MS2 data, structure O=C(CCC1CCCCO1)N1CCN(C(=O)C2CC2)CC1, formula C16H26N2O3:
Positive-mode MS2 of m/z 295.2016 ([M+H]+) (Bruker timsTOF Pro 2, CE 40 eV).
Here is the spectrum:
mass <- c(87.092, 95.086, 97.065, 155.119, 81.070, 123.081, 69.034, 141.092)
relInt <- c(1.00, 0.34, 0.34, 0.26, 0.24, 0.20, 0.14, 0.13)
